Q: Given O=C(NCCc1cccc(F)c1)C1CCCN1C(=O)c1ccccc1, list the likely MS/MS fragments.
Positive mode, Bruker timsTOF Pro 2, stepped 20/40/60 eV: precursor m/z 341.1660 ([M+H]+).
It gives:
- dominant [> 30 %]: 174.092, 105.034
- intermediate [5–30 %]: 220.115, 202.087, 137.041, 77.039
- minor [≤ 5 %]: 109.045
Collision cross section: 176.7
